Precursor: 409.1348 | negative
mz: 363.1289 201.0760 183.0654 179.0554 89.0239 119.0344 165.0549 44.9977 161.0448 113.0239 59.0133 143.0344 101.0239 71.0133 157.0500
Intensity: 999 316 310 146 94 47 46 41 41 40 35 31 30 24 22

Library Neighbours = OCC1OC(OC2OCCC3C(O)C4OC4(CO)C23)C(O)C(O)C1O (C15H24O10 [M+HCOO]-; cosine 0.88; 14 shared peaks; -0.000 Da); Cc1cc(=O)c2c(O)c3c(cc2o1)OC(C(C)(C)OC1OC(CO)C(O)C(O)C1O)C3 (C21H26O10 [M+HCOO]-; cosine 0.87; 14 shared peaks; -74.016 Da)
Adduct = [M+HCOO]-
Neutral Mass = 364.1369
Formula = C15H24O10
Fragments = 363.1289 C15H23O10-, 201.0760 C9H13O5-, 183.0654 C9H11O4-, 179.0554 C6H11O6-, 165.0549 C9H9O3-, 119.0344 C4H7O4-, 89.0239 C3H5O3-, 44.9977 CHO2-
Class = Prenol lipids / Terpene glycosides
Np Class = Terpenoids; Monoterpenoids
Groups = alcohol; glycoside
Name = Harpagide
Smiles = CC1(O)CC(O)C2(O)C=COC(OC3OC(CO)C(O)C(O)C3O)C12
Instrument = Orbitrap ID-X
Collision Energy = 20% (normalized)
